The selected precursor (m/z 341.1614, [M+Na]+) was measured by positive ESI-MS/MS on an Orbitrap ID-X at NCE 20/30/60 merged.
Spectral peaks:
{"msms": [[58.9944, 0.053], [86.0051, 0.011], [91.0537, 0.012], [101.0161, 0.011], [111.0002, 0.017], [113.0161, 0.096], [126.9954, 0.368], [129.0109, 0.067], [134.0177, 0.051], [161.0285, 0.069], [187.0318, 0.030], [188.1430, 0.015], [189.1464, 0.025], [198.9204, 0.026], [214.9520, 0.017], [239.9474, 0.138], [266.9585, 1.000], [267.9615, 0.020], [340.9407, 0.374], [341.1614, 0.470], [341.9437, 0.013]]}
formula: C13H26N4O3S
name: N,N-dimethyl-4-(4-methylpiperidine-1-carbonyl)piperazine-1-sulfonamide
smiles: CC1CCN(C(=O)N2CCN(S(=O)(=O)N(C)C)CC2)CC1
